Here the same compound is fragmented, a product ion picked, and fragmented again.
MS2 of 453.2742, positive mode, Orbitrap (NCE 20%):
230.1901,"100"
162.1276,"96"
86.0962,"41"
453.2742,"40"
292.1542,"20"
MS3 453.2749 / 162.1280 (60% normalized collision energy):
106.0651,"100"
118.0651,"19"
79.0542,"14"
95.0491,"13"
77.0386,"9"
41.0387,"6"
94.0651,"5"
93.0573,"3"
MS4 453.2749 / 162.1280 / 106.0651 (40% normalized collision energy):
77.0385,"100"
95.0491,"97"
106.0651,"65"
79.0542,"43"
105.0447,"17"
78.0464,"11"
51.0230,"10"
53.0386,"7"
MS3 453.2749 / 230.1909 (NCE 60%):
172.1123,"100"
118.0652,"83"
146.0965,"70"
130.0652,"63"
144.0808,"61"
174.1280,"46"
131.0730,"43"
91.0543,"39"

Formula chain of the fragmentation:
C27H37N2O4+, minus C16H21NO4 gives C11H16N+, minus C4H8 gives C7H8N+
C27H37N2O4+, minus C11H13NO4 gives C16H24N+
1. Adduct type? [M+H]+
2. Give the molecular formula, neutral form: C27H36N2O4
3. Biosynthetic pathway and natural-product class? Terpenoids; Diterpenoids; Abietane diterpenoids
4. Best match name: Repaglinide
5. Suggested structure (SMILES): CCOc1cc(CC(=O)NC(CC(C)C)c2ccccc2N2CCCCC2)ccc1C(=O)O
